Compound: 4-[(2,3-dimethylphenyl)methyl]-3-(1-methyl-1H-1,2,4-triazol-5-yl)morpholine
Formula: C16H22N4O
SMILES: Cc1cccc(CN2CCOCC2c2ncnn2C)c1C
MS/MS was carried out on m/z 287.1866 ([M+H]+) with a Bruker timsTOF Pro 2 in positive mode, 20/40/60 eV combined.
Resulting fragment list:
idx | m/z | intensità | assegnazione
1 | 77.0393 | 2 | C6H5+
2 | 91.0550 | 14 | C7H7+
3 | 103.0547 | 3 | C8H7+
4 | 104.0623 | 3 | C8H8+
5 | 117.0704 | 5 | C9H9+
6 | 119.0862 | 100 | C9H11+
7 | 204.1392 | 60 | C13H18NO+
CCS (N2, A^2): 167.7
